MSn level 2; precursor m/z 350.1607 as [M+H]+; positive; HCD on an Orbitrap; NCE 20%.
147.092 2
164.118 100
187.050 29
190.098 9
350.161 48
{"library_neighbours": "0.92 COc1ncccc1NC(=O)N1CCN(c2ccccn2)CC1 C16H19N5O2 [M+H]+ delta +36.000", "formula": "C19H19N5O2", "fragments": "190.098 C10H12N3O+; 187.050 C10H7N2O2+; 164.118 C9H14N3+", "rdbe": "13", "groups": "amide; benzene ring; pyridine; pyrrolidine", "smiles": "O=C(Cc1n[nH]c(=O)c2ccccc12)NC1CCN(c2ccccn2)C1"}
